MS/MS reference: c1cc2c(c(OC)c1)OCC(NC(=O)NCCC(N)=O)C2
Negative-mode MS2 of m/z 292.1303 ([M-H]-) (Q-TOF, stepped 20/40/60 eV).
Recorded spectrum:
#1 70.0294 (6) C3H4NO-
#2 87.0547 (2)
#3 121.0298 (4) C7H5O2-
#4 122.0373 (27) C5H4N3O-
#5 130.0646 (5)
#6 162.0545 (6)
#7 178.0868 (19) C10H12NO2-
#8 221.0923 (21)
#9 221.0978 (4)
#10 249.1264 (5) C13H17N2O3-
#11 292.1310 (100) C14H18N3O4-
